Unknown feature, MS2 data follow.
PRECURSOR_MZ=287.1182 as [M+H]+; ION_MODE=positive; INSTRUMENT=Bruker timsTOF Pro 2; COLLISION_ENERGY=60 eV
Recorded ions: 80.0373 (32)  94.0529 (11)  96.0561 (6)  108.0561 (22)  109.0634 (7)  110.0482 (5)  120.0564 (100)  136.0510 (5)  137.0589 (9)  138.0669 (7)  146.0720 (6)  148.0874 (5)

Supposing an [M+H]+ ion, M works out to 287.1182 - 1.0073 = 286.1109 Da.
33 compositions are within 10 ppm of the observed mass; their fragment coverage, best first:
C11H16ClFN6 +0.1 ppm, 100%
C9H12F2N8O +2.5 ppm, 100%
C11H18N4O3S +3.4 ppm, 100%
C17H19O2P -4.7 ppm, 100%
NOTE: C11H18N4O3S and C17H19O2P tie on coverage -> reporting C11H18N4O3S (+3.4 ppm, RDBE 5)
Subformula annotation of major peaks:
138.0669 C6H8N3O+, loss of C5H11NO2S
120.0564 C6H6N3+, loss of C5H13NO3S
108.0561 C5H6N3+, loss of C6H13NO3S
96.0561 C4H6N3+, loss of C7H13NO3S
80.0373 C4H4N2+, loss of C7H15N2O3S
Substructure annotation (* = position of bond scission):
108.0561 *CN(*)c1ccncn1
96.0561 *N(*)c1ccncn1
80.0373 *c1ccncn1
The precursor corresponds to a C11H18N4O3S species with structure N1(c2ccncn2)CC(OC)CC1CNS(C)(=O)=O.
